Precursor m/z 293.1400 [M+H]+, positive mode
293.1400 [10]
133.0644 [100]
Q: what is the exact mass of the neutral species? 292.1324
State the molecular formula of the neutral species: C17H16N4O
Main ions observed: 133.0644 C9H9O+
Which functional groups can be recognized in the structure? amide; benzene ring
SMILES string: Cc1cc(C)cc(C(=O)Nc2ccccc2-c2ncn[nH]2)c1
Which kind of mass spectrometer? Orbitrap ID-X
CE: NCE 15
